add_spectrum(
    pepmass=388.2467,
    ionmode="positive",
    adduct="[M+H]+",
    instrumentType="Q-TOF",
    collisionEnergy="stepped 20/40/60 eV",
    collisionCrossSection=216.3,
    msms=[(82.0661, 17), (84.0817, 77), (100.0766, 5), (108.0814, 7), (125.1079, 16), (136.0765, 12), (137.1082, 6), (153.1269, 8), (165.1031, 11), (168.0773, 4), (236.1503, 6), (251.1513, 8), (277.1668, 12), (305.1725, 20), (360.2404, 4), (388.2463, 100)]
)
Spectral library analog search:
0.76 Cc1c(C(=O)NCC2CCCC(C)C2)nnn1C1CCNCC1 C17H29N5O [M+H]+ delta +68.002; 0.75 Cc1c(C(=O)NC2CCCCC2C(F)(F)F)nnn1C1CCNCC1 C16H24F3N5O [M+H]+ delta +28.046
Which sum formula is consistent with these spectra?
C19H29N7O2
m/z 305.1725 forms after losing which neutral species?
C5H9N
Substructure-indicative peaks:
84.0817 = tetrahydropyridinium (piperidine type)
Notes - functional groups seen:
amide, secondary amine, piperidine
Proposed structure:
Cc1c(C(=O)NC(C)c2nc(C3CCCCC3)no2)nnn1C1CCNCC1
